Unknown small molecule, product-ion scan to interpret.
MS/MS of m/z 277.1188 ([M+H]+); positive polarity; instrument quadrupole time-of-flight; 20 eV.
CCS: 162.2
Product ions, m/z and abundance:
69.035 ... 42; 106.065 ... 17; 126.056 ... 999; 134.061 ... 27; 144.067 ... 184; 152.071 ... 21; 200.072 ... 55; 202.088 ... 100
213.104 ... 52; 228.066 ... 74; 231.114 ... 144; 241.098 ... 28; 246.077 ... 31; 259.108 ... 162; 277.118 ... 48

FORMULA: C14H16N2O4
SMILES: CNC(=O)C1(C(=O)Nc2cccc(CC(=O)O)c2)CC1
